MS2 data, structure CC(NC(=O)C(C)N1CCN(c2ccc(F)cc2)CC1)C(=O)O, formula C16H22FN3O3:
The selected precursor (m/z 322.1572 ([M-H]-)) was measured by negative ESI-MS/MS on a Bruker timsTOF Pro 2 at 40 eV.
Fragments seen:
- dominant, >30%: 88.0405 110.0410
- intermediate, 5-30%: 127.0880
- minor, <5%: 90.0353 98.0614 134.0420 136.0570 179.0971
CCS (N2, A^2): 184.7
